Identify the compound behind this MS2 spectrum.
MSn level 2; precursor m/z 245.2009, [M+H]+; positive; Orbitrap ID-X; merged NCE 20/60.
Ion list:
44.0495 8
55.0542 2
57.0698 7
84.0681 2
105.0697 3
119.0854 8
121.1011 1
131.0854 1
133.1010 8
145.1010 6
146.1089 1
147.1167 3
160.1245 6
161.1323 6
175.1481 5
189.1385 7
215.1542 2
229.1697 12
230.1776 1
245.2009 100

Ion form [M+H]+; neutral M computed as 245.2009 - 1.0073 = 244.1936.
Single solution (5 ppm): C16H24N2, -1.3 ppm, RDBE 6.
Breaking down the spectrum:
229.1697 C15H21N2+, loss of CH4
189.1385 C12H17N2+, loss of butene (C4H8)
175.1481 C13H19+, loss of C3H6N2
161.1323 C12H17+, loss of C4H8N2
160.1245 C12H16+, loss of C4H9N2
145.1010 C11H13+, loss of C5H12N2
119.0854 C9H11+, loss of C7H14N2
57.0698 C4H9+, loss of C12H16N2; butyl cation
44.0495 C2H6N+, loss of C14H19N
Which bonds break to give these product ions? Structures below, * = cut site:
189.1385 *c1cc(C)c(CC2=NCCN2)c(C)c1
175.1481 *Cc1c(C)cc(C(C)(C)C)cc1C
161.1323 *c1c(C)cc(C(C)(C)C)cc1C
160.1245 *c1c(C)cc(C(C)(C)C)cc1C
The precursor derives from xylometazoline (C16H24N2), SMILES Cc1cc(C(C)(C)C)cc(C)c1CC1=NCCN1.
What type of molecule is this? Benzenoids > Benzene and substituted derivatives > Phenylpropanes
